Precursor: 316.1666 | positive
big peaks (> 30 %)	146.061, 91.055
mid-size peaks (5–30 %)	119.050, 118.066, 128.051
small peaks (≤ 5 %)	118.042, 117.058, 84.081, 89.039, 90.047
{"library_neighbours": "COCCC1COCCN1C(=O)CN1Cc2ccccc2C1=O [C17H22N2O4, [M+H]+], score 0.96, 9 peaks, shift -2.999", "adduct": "[M+H]+", "formula": "C17H21N3O3", "diagnostic_ions": "91.055 = benzyl/tropylium; 84.081 = tetrahydropyridinium (piperidine type)", "smiles": "c1ccc2c(c1)CN(CC(=O)N1CCCC(C(=O)NC)C1)C2=O", "instrument": "Bruker timsTOF Pro 2", "collision_energy": "60 eV"}
